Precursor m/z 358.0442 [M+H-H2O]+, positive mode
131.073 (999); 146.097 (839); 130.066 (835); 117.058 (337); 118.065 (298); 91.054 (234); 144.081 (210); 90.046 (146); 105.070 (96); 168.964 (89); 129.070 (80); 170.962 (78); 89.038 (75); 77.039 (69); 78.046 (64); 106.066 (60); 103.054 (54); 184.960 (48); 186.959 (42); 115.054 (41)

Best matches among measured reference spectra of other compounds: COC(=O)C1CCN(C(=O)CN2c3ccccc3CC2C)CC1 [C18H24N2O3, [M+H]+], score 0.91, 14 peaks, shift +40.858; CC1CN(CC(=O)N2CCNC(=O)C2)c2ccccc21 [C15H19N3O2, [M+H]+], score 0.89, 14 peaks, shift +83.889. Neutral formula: C18H18BrNO3. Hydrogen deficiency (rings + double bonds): 10. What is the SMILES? c1ccc2c(c1)N(C(=O)COc1ccc(Br)cc1CO)C(C)C2. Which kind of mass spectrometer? Bruker timsTOF Pro 2. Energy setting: 60 eV. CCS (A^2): 175.2.
